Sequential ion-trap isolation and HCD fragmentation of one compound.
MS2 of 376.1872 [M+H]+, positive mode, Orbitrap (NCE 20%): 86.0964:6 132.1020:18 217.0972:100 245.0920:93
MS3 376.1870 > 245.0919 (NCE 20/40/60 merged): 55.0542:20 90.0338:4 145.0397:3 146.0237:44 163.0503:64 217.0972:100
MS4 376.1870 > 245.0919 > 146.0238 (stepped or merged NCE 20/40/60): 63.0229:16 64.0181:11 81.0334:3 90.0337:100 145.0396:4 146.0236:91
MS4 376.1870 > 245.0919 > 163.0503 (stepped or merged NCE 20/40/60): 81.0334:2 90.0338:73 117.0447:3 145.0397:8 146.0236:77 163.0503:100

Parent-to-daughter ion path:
C19H26N3O5+ -(C6H13NO2)-> C13H13N2O3+ -(C5H9NO)-> C8H4NO2+
C19H26N3O5+ -(C6H13NO2)-> C13H13N2O3+ -(C5H6O)-> C8H7N2O2+
FORMULA: C19H25N3O5
CLASS: Organic acids and derivatives > Carboxylic acids and derivatives
SMILES: CC(CC)C(NC(=O)C(C(C)C)n1c(=O)[nH]c2ccccc2c1=O)C(=O)O
NAME: EiM07-17671
